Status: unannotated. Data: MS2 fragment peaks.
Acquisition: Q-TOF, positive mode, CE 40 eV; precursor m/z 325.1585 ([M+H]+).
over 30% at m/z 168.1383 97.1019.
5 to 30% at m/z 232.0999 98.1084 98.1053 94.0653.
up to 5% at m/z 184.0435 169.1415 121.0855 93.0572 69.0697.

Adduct [M+H]+ -> M = 325.1585 - 1.0073 = 324.1512 Da
Accurate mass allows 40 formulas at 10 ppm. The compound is C16H24N2O3S (+1.4 ppm, 6 rings plus double bonds).
Consistent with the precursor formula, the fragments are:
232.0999 C10H18NO3S+, loss of C6H7N
168.1383 C10H18NO+, loss of C6H7NO2S
97.1019 C7H13+, loss of C9H12N2O3S
94.0653 C6H8N+, loss of C10H17NO3S
93.0572 C6H7N+, loss of C10H18NO3S
69.0697 C5H9+, loss of C11H16N2O3S
Result: 3-methyl-N-[2-(phenylsulfamoyl)ethyl]cyclohexane-1-carboxamide | C16H24N2O3S | C(CNC(=O)C1CCCC(C)C1)S(=O)(=O)Nc1ccccc1
